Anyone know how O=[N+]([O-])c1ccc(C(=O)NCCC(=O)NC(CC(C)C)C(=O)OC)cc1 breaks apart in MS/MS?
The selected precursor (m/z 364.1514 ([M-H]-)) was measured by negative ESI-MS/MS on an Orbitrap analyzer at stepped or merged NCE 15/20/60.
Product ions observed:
strong [30-100%]: 41.998 [CNO-] 165.029 [C7H5N2O3-] 166.086 [C9H12NO2-] 332.123 [C16H18N3O5-]
medium [5-30%]: 45.993 [NO2-] 122.024 [C6H4NO2-] 260.139 [C14H18N3O2-] 288.133
